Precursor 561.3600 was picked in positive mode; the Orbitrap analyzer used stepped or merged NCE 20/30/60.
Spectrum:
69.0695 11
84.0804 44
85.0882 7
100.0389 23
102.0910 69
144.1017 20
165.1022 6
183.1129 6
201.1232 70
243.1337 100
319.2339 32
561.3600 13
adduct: [M+H]+
formula: C25H48N6O8
fragments: 319.2339 C14H31N4O4+, 243.1337 C11H19N2O4+, 201.1232 C9H17N2O3+, 144.1017 C7H14NO2+, 102.0910 C5H12NO+, 100.0389 C4H6NO2+, 84.0804 C5H10N+, 69.0695 C5H9+
name: deferoxamine
smiles: C(=O)(CCC(=O)NCCCCCN(O)C(C)=O)N(O)CCCCCNC(=O)CCC(=O)N(O)CCCCCN
main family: Streptomycetaceae
